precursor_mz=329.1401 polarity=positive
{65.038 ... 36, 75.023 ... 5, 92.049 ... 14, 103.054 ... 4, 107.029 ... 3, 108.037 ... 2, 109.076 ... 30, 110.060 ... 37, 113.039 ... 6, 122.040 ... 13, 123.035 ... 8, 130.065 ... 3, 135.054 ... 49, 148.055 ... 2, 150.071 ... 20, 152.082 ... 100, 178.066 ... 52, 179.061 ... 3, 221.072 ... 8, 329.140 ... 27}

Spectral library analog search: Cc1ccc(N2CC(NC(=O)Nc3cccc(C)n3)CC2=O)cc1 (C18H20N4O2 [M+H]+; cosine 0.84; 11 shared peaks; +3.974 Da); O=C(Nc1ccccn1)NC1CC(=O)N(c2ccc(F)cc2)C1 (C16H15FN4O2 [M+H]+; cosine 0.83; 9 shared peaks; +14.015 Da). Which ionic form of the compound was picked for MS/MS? [M+H]+. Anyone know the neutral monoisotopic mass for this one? 328.1336. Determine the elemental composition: C17H17FN4O2. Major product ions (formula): 221.072 C11H10FN2O2+, 178.066 C10H9FNO+, 152.082 C7H10N3O+, 150.071 C9H9FN+, 122.040 C7H5FN+, 109.076 C6H9N2+, 92.049 C6H6N+, 75.023 C6H3+. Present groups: lactam; urea; benzene ring; pyridine; aryl fluoride. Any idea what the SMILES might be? Cc1cccnc1NC(=O)NC1CC(=O)N(c2cccc(F)c2)C1. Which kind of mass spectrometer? Orbitrap ID-X, MSn scans merged into one pseudo-MS2. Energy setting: stepped or merged NCE 20/30/40/60.
